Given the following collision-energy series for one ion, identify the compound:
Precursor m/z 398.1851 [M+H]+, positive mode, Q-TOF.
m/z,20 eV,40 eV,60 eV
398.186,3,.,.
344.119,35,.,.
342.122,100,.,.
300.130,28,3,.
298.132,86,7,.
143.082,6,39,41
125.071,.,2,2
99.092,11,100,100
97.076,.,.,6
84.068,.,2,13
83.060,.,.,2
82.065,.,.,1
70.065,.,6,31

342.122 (C15H21ClN3O4+) dominates at low energy and 99.092 (C5H11N2+) at high energy.
{"fragments": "342.122 C15H21ClN3O4+, 298.132 C14H21ClN3O2+, 143.082 C6H11N2O2+, 99.092 C5H11N2+, 84.068 C4H8N2+, 70.065 C4H8N+", "formula": "C19H28ClN3O4", "smiles": "CC(C)(C)OC(=O)N1CCN(CC(=O)NCCOc2ccc(Cl)cc2)CC1"}
